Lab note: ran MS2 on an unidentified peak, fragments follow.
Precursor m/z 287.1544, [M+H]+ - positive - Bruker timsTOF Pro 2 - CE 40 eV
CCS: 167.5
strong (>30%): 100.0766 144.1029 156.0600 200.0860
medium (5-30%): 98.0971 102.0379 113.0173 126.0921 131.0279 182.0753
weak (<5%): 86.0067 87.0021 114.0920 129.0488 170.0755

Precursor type [M+H]+; M(neutral) = 287.1544 - 1.0073 = 286.1471 Da.
Entry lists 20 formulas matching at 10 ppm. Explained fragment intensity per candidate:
C12H22N4O2S +2.7 ppm, 100%
C10H24FN2O4P +4.7 ppm, 71%
C9H20F2N4O4 +6.5 ppm, 79%
C14H20F2N2O2 -7.6 ppm, 62%
With C12H22N4O2S, the peak at m/z 87.0021 becomes C2H3N2S+; with C9H20F2N4O4 it stays unassigned.
Since C12H22N4O2S explains more fragment intensity than any rival, it was chosen (+2.7 ppm, RDBE 4).
Candidate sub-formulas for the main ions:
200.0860 C8H14N3OS+, loss of morpholine (C4H9NO)
182.0753 C8H12N3S+, loss of C4H11NO2
156.0600 C6H10N3S+, loss of C6H13NO2
144.1029 C7H14NO2+, loss of C5H9N3S
126.0921 C7H12NO+, loss of C5H11N3OS
114.0920 C6H12NO+, loss of C6H11N3OS
113.0173 C4H5N2S+, loss of C8H18N2O2
100.0766 C5H10NO+, loss of C7H13N3OS; methylene-morpholinium
98.0971 C6H12N+, loss of C6H11N3O2S
Fragment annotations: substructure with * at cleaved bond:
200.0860 *CC(O)CNc1nc(C(C)C)ns1
182.0753 *CC(*)CNc1nc(C(C)C)ns1
156.0600 *CNc1nc(C(C)C)ns1
144.1029 *CC(O)CN1CCOCC1
Output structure CC(C)c1nsc(NCC(O)CN2CCOCC2)n1, formula C12H22N4O2S.
